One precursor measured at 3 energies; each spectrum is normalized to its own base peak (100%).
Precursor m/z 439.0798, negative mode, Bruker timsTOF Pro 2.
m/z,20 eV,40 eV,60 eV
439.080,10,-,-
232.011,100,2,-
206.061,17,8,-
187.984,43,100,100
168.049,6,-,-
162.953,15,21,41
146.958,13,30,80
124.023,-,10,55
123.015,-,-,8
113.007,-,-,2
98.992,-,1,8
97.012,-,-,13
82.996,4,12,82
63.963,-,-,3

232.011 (C8H10NO3S2-) rules the low-energy spectrum, and 187.984 (C6H6NO2S2-) rules the high-energy one.
Q: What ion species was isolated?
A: [M-H]-
Q: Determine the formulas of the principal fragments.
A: 232.011 C8H10NO3S2-; 206.061 C14H8NO-; 187.984 C6H6NO2S2-; 146.958 C4H3O2S2-; 82.996 C4H3S-
Q: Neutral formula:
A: C22H20N2O4S2
Q: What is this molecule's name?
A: N-(9H-fluoren-2-yl)-3-(morpholine-4-sulfonyl)thiophene-2-carboxamide
Q: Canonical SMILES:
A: c1cccc2c1Cc1cc(NC(=O)c3sccc3S(=O)(=O)N3CCOCC3)ccc1-2
